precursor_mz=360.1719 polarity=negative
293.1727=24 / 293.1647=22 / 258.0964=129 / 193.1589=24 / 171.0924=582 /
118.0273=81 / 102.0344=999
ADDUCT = [M-H]-
FORMULA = C22H23N3O2
GROUPS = nitrile, urea, benzene ring
SMILES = C=CCN(Cc1cccc(C#N)c1)C(=O)NC1CC(C)Oc2ccccc21
NAME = 1-[(3-cyanophenyl)methyl]-3-[(2R,4R)-2-methyl-3,4-dihydro-2H-1-benzopyran-4-yl]-1-(prop-2-en-1-yl)urea
INSTRUMENT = Bruker timsTOF Pro 2
COLLISION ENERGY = stepped 20/40/60 eV
CCS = 208.7
